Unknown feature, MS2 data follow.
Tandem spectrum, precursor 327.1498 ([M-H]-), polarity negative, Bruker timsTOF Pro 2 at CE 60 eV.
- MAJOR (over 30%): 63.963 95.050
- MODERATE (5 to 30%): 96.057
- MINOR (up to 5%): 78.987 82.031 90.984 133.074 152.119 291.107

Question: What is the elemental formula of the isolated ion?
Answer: C14H23N4O3S-
Question: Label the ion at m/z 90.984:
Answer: C2H3O2S-
Question: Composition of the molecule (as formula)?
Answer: C14H24N4O3S
Question: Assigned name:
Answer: N-[1-(butan-2-yl)-5-methyl-1H-pyrazol-3-yl]-1,1-dioxo-1lambda6,4-thiazepane-4-carboxamide
Question: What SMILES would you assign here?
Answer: CCC(C)n1nc(NC(=O)N2CCCS(=O)(=O)CC2)cc1C
